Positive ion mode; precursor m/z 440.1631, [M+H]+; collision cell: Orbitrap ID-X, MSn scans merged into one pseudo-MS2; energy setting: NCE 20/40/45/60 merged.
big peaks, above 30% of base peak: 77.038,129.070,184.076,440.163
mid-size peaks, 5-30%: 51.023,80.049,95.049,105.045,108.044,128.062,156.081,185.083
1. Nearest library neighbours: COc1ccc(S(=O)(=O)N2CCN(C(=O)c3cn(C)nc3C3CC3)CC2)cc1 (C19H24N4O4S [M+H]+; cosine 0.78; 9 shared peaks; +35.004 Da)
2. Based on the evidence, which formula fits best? C23H25N3O4S
3. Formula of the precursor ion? C23H26N3O4S+
4. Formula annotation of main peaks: 184.076 C12H10NO+; 108.044 C6H6NO+; 95.049 C6H7O+; 77.038 C6H5+; 51.023 C4H3+
5. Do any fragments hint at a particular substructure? 77.038 = phenyl
6. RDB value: 13
7. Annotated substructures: lactam; aniline nitrogen; sulfonamide; benzene ring
8. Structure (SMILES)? CC(C)N1CCCn2cc(S(=O)(=O)Nc3ccc(Oc4ccccc4)cc3)cc2C1=O
9. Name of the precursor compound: 1-OXO-N-(4-PHENOXYPHENYL)-2-(PROPAN-2-YL)-1H,2H,3H,4H,5H-PYRROLO[1,2-A][1,4]DIAZEPINE-8-SULFONAMIDE
